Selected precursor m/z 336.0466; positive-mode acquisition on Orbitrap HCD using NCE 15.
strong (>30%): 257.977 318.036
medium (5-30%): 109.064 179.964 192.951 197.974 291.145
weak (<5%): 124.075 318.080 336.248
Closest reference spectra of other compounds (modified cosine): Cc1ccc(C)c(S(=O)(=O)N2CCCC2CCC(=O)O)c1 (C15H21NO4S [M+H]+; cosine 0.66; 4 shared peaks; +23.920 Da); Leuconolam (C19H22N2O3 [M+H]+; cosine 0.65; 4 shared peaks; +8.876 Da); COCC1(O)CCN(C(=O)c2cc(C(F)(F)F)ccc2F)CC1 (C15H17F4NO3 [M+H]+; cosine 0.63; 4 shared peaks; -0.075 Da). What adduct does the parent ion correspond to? [M+H]+. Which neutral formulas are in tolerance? C13H15ClFNO4S (-0.3 ppm), C12H13ClF2N3O2P (-2.6 ppm), C14H10F5NOS (-3.0 ppm), C16H14ClNO3S (+3.1 ppm), C22H9NOS (-3.5 ppm); 49 CHNOPSFCl formulas within 5 ppm. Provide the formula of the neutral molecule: C13H15ClFNO4S. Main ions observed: 318.036 C13H14ClFNO3S+, 124.075 C7H10NO+, 109.064 C7H9O+. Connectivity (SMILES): C1CCN(S(=O)(=O)c2cc(F)ccc2Cl)C1CCC(=O)O.
